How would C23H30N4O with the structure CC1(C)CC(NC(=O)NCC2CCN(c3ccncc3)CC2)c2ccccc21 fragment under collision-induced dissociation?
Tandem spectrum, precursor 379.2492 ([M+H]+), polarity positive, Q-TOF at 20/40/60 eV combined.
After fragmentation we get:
379.251:999 218.130:694 145.102:184 235.156:88 192.150:80 175.124:65 117.071:41 107.062:26 108.069:24 161.108:23
